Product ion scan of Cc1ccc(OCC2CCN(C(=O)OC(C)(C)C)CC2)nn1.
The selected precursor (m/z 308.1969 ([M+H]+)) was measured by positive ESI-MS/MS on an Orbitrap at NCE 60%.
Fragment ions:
{142.0861, 247}(C7H12NO2+) {111.0550, 282}(C5H7N2O+) {98.0961, 999}(C6H12N+) {69.0696, 26}(C5H9+) {57.0697, 24}(C4H9+) {56.0493, 31}(C3H6N+)
